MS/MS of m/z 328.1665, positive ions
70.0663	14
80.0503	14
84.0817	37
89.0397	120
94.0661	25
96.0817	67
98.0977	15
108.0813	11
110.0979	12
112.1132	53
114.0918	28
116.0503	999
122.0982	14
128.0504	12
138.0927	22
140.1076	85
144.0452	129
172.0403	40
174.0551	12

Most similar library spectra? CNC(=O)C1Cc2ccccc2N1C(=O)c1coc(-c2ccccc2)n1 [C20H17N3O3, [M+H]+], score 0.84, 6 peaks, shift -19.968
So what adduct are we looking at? [M+H]+
Formula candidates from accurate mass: C18H21N3O3 (+2.8 ppm), C10H26ClN7OS (-4.8 ppm), C13H19F2N7O (-8.2 ppm); 35 CHNOPSFCl formulas within 10 ppm
Molecular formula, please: C18H21N3O3
Deduce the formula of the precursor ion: C18H22N3O3+
Top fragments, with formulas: 144.0452 C9H6NO+; 140.1076 C8H14NO+; 116.0503 C8H6N+
Detected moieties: amide; tertiary amine; benzene ring; pyridine; morpholine; pyrrolidine
SMILES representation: O=C(NCC1CN2CCCC2CO1)c1cc(O)nc2ccccc12
Instrument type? Bruker timsTOF Pro 2
CE: 60 eV
Collision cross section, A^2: 182.2
